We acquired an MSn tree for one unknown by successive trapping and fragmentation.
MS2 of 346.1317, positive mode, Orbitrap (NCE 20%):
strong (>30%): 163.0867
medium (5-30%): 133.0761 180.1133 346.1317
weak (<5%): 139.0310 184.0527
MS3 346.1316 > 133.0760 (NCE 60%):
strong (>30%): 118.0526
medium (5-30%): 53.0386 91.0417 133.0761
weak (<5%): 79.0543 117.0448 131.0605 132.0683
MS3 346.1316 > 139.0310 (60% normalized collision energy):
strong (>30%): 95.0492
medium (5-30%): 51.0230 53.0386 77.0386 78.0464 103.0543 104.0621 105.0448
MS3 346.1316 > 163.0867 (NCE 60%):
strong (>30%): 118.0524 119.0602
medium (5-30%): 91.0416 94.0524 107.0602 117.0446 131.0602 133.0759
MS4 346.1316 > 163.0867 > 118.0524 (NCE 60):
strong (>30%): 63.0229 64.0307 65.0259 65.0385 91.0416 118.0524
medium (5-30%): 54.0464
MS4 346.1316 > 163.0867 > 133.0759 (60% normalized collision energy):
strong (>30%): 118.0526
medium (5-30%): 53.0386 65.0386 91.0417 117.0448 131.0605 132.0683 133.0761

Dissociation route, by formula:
C18H21ClN3O2+ -(C10H12ClNO2)-> C8H9N2+
C18H21ClN3O2+ -(C10H13N3O2)-> C8H8Cl+
C18H21ClN3O2+ -(C9H10ClNO)-> C9H11N2O+ -(C2H5O)-> C7H6N2+
C18H21ClN3O2+ -(C9H10ClNO)-> C9H11N2O+ -(CH2O)-> C8H9N2+
{"adduct": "[M+H]+", "formula": "C18H20ClN3O2", "smiles": "O=C(CCc1cccc(Cl)c1)NC1(c2ncccn2)CCOCC1"}
